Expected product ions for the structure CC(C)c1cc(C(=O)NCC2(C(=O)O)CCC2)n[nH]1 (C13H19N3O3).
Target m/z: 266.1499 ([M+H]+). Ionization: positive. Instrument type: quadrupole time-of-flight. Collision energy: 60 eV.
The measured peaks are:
Ion m/z & I(rel) [%] & label \\
94.0529 & 19 & C5H6N2+ \\
122.0480 & 31 & C6H6N2O+ \\
137.0713 & 100 & C7H9N2O+ \\
Collision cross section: 163.9
